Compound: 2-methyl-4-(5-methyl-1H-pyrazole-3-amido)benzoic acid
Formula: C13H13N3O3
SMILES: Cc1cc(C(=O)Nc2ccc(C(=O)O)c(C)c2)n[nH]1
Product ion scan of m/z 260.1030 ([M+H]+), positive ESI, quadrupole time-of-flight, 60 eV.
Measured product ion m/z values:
|m/z|relative abundance|
|-----|-----|
|77.039|110|
|79.054|157|
|106.065|132|
|109.040|1000|
